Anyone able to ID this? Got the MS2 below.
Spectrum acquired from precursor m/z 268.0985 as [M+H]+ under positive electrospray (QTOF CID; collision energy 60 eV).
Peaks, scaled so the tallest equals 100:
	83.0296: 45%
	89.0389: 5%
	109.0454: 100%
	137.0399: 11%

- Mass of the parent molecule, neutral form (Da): 267.0907
- Which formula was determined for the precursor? C13H15FNO4+
- Formula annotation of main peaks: 137.0399 C8H6FO+; 109.0454 C7H6F+; 89.0389 C7H5+
- What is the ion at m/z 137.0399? C8H6FO+
- m/z 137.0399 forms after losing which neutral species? C5H9NO3
- Characteristic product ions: 109.0454 = fluorobenzyl
- Formula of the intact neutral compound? C13H14FNO4
- RDBE: 7
- Groups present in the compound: carboxylic acid, amide, benzene ring, morpholine, aryl fluoride
- Report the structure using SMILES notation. Cc1cc(C(=O)N2CCOCC2C(=O)O)ccc1F
- Assigned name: 4-(4-fluoro-3-methylbenzoyl)morpholine-3-carboxylic acid
